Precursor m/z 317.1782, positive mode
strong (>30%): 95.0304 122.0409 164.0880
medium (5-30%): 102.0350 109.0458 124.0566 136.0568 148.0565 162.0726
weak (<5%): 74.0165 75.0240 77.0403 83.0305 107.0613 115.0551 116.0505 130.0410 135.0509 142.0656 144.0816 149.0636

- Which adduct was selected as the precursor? [M+H]+
- What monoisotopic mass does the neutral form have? 316.1699
- Elemental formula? C17H21FN4O
- Which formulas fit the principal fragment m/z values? 164.0880 C10H11FN+; 162.0726 C10H9FN+; 148.0565 C9H7FN+; 136.0568 C8H7FN+; 124.0566 C7H7FN+; 122.0409 C7H5FN+; 109.0458 C7H6F+; 95.0304 C6H4F+
- Characteristic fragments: 109.0458 = fluorobenzyl
- Contained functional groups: aniline nitrogen, nitrile, urea, benzene ring, pyrrolidine, aryl fluoride
- Tentative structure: C1C(NC(=O)NCC2(C#N)CCC2)CCN1c1ccccc1F
- Which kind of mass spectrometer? Bruker timsTOF Pro 2
- Which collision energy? 60 eV
- CCS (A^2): 173.5
